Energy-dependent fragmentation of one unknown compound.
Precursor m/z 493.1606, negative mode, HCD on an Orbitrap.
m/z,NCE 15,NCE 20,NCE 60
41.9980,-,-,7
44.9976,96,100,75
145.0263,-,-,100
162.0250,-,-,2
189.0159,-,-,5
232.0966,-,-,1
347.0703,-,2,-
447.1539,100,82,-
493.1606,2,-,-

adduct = [M+HCOO]-
fragments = 447.1539 C23H22F3N2O4-; 44.9976 CHO2-
formula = C23H23F3N2O4
smiles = CC1(C(=O)NCc2ccc3c(c2)OCO3)CCN(C(=O)c2ccccc2C(F)(F)F)CC1
name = N-[(2H-1,3-BENZODIOXOL-5-YL)METHYL]-4-METHYL-1-[2-(TRIFLUOROMETHYL)BENZOYL]PIPERIDINE-4-CARBOXAMIDE
